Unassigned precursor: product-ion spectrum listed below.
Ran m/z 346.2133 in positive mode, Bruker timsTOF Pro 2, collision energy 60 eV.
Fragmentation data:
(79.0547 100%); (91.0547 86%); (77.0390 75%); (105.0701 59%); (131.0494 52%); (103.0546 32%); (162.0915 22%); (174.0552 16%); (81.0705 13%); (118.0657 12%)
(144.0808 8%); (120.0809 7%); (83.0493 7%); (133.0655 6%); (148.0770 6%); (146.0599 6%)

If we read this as [M+H]+, the neutral should be 346.2133 - 1.0073 = 345.2060 Da.
With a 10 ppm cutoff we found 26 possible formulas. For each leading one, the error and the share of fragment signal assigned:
C19H27N3O3 +2.3 ppm, 100%
C14H25F2N7O -8.2 ppm, 89%
C24H27NO -9.4 ppm, 97%
For C19H27N3O3, m/z 174.0552 corresponds to C10H8NO2+; C24H27NO offers no such fragment.
Top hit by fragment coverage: C19H27N3O3 [+2.3 ppm, RDBE 8]
Fragment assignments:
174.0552 C10H8NO2+, loss of C9H20N2O
162.0915 C10H12NO+, loss of C9H16N2O2
131.0494 C9H7O+, loss of C10H21N3O2
105.0701 C8H9+, loss of C11H19N3O3
103.0546 C8H7+, loss of C11H21N3O3
91.0547 C7H7+, loss of C12H21N3O3; benzyl/tropylium
81.0705 C6H9+, loss of C13H19N3O3
79.0547 C6H7+, loss of C13H21N3O3
77.0390 C6H5+, loss of C13H23N3O3; phenyl
Cleaved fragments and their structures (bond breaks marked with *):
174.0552 *C(=O)NCCc1cccc(C(*)=O)c1
162.0915 *CCc1cccc(C(=O)NC)c1
131.0494 *CCc1cccc(C(*)=O)c1
105.0701 *CCc1cccc(*)c1
We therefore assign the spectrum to CNC(=O)c1cccc(CCNC(=O)NC2CCOC(C3CC3)C2)c1, a compound of formula C19H27N3O3.
